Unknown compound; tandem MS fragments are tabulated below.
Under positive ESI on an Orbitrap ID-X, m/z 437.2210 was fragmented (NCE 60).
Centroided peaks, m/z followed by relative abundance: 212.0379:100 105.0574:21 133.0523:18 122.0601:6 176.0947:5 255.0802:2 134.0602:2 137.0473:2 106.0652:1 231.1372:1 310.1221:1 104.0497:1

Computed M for [M+H]+: 437.2210 - 1.0073 = 436.2137
formula_candidates=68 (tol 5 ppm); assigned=C21H32N4O4S; error=-1.6 ppm; rdbe=8
Breaking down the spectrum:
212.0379 C9H10NO3S+, loss of C12H23N3O
176.0947 C10H12N2O+, loss of C11H21N2O3S
133.0523 C8H7NO+, loss of C13H26N3O3S
122.0601 C7H8NO+, loss of C14H25N3O3S
105.0574 C7H7N+, loss of C14H26N3O4S
Possible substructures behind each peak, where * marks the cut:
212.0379 *C(=O)c1ccc(C)c(NS(C)(=O)=O)c1
133.0523 *Nc1cc(C(*)=O)ccc1C
105.0574 *Nc1cc(*)ccc1C
Best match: C1CCCN(C(=O)CN2CCN(C(=O)c3ccc(C)c(NS(C)(=O)=O)c3)CC2)CC1 [C21H32N4O4S]
